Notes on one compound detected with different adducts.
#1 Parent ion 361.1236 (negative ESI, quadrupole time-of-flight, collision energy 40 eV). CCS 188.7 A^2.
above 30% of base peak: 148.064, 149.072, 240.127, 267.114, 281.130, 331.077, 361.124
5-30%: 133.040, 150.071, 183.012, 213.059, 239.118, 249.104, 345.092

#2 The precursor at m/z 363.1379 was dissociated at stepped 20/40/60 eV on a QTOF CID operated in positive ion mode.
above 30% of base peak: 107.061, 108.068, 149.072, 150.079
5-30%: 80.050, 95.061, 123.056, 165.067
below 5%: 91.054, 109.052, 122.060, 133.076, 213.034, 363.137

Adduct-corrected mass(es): 362.1309 from 361.1236 as [M-H]-; 362.1306 from 363.1379 as [M+H]+.
- Formula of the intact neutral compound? C18H22N2O4S
- Annotate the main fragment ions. from the [M+H]+ precursor, 150.079 C8H10N2O+, 149.072 C8H9N2O+, 108.068 C6H8N2+, 107.061 C6H7N2+
- Resolved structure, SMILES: COc1ccc(C(C)C)cc1S(=O)(=O)Nc1ccc(NC(C)=O)cc1
